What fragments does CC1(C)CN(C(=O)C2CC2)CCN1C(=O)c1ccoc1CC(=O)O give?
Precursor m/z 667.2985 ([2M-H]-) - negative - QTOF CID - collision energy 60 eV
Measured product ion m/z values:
0-5%:
271.146 [C16H19N2O2-]
5-30%:
108.046 [C6H6NO-],149.060 [C9H9O2-],181.134 [C10H17N2O-],221.130 [C12H17N2O2-]
30-100%:
110.061 [C6H8NO-],150.056 [C8H8NO2-],289.157 [C16H21N2O3-]
Ion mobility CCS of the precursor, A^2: 246.7
